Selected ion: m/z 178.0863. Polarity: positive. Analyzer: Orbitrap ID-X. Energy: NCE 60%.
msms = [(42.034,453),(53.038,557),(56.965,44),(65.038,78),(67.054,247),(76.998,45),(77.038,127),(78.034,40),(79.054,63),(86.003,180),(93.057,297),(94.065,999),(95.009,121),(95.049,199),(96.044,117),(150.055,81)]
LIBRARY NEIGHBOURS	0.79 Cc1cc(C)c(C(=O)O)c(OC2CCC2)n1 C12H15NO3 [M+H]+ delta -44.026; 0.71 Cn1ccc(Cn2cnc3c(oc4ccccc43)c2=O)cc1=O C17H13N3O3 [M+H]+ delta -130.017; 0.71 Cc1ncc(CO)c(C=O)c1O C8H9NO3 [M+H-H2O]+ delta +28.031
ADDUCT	[M+H-H2O]+
FORMULA	C10H13NO3
FRAGMENTS	150.055 C8H8NO2+, 94.065 C6H8N+, 93.057 C6H7N+
NEUTRAL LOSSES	C2H4 (ethylene) to 150.055
SMILES	CCn1c(C)cc(C)c(C(=O)O)c1=O
